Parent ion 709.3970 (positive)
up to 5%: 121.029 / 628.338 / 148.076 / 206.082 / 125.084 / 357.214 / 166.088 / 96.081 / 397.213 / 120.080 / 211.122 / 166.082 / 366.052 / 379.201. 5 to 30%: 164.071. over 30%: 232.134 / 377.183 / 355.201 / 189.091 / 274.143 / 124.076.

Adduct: [2M+H]+
Formula: C21H26N2O3
Groups: amide; benzene ring; morpholine
Smiles: Cn1cccc1C1COCCN1C(=O)c1cccc(OC2CCCC2)c1
Instrument: Bruker timsTOF Pro 2
Collision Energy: stepped 20/40/60 eV
Ccs: 266.4
